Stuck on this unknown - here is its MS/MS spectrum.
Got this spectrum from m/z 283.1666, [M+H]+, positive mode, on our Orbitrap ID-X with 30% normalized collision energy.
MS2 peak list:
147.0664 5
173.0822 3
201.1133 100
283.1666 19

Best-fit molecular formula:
C15H18N6
Output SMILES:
Cc1cnn(C2CCCN(c3ncnc4[nH]ccc34)C2)c1
